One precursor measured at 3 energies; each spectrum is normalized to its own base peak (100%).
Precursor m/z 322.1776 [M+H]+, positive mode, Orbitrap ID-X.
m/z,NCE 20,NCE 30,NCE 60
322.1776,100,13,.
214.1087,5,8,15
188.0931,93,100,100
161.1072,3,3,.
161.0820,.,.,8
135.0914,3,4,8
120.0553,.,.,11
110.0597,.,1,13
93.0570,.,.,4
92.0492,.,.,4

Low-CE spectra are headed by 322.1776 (C17H20N7+); high-CE spectra are headed by 188.0931 (C9H10N5+).
{"fragments": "214.1087 C11H12N5+; 188.0931 C9H10N5+; 120.0553 C6H6N3+", "formula": "C17H19N7", "smiles": "c1ccc(CN2CCN(c3ccc(-n4cccn4)nn3)CC2)nc1", "name": "3-(1H-pyrazol-1-yl)-6-{4-[(pyridin-2-yl)methyl]piperazin-1-yl}pyridazine"}
